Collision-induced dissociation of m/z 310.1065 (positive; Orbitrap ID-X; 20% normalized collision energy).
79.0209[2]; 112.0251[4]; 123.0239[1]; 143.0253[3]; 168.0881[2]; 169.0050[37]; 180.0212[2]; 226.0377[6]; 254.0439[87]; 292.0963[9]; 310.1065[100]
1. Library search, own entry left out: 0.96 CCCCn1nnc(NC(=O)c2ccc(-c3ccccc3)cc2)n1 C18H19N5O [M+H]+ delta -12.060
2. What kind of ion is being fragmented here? [M+H]+
3. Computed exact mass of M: 309.0993
4. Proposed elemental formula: C13H16ClN5O2
5. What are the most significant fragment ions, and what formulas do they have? 292.0963 C13H15ClN5O+, 254.0439 C9H9ClN5O2+, 169.0050 C8H6ClO2+, 112.0251 C2H2N5O+
6. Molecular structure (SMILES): n1c(NC(=O)c2ccc(OC)c(Cl)c2)nnn1CCCC
7. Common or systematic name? N-(2-butyl-2H-tetrazol-5-yl)-3-chloro-4-methoxybenzamide
